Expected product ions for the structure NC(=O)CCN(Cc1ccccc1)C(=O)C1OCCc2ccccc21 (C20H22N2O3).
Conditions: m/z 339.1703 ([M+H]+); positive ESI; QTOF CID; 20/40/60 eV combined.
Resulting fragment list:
{77.0397, 3} <C6H5+>
{79.0552, 4} <C6H7+>
{91.0552, 28} <C7H7+>
{103.0550, 4} <C8H7+>
{105.0710, 16} <C8H9+>
{115.0548, 4} <C9H7+>
{133.0654, 100} <C9H9O+>
{205.1019, 3}
{223.1126, 17}
{232.0972, 3} <C13H14NO3+>
{247.1087, 2} <C13H15N2O3+>
{322.1449, 27} <C20H20NO3+>
